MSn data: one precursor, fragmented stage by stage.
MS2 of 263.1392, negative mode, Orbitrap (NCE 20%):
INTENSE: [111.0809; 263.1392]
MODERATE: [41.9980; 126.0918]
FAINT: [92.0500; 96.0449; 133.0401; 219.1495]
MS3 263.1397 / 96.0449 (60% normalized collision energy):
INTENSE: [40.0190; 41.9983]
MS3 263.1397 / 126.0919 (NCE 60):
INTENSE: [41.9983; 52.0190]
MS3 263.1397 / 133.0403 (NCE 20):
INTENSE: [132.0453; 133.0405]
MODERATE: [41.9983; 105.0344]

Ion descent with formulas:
C14H19N2O3-, minus C9H13NO2 gives C5H6NO-
C14H19N2O3-, minus C7H7NO2 gives C7H12NO-
Which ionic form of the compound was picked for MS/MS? [M-H]-. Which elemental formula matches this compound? C14H20N2O3. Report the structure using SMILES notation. C(CCCCC(=O)Nc1ccccc1)CC(=O)NO. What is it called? Vorinostat.
